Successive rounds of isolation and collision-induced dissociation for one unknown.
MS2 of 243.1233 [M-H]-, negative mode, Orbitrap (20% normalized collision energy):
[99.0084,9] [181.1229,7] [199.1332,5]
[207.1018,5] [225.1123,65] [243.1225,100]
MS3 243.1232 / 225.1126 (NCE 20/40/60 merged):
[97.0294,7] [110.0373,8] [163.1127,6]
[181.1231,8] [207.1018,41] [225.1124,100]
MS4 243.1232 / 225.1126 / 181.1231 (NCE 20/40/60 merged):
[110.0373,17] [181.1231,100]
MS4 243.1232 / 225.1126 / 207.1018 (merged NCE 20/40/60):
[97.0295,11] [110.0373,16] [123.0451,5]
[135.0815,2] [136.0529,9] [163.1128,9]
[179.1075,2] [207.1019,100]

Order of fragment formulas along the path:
C12H19O5-, minus H2O gives C12H17O4-, minus CO2 gives C11H17O2-
C12H19O5-, minus H2O gives C12H17O4-, minus H2O gives C12H15O3-
1. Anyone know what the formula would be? C12H20O5
2. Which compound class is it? Organic acids and derivatives > Keto acids and derivatives > Medium-chain keto acids and derivatives
3. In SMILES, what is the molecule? C(CCCCCC(=O)O)CC(=O)CCC(=O)O
4. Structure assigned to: 4-Oxododecanedioic acid
